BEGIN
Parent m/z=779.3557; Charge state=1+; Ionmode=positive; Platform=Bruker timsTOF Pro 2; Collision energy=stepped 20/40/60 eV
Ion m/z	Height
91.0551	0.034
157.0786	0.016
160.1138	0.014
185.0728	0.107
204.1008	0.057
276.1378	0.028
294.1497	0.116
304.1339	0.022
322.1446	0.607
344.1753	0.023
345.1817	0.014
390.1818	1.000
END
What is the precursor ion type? [2M+H]+
Elemental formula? C23H23N3O3
The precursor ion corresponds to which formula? C46H47N6O6+
Give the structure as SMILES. O=C(c1ccc(Cn2cccn2)cc1)N1CCC(C(=O)O)(c2ccccc2)CC1
